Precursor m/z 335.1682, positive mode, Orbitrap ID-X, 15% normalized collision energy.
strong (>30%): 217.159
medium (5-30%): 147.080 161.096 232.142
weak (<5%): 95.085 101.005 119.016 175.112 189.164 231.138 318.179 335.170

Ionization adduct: [M+H]+. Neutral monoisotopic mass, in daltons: 334.1603. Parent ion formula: C19H27O3S+. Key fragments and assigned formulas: 217.159 C15H21O+, 161.096 C11H13O+, 147.080 C10H11O+. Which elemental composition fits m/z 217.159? C15H21O+. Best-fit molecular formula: C19H26O3S. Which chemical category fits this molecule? Sesquiterpenoids. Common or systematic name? Ues7BS5jmk. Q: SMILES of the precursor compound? CSC=CC(=O)OC1CCC2=CC(=O)C(=C(C)C)CC2(C)C1C.
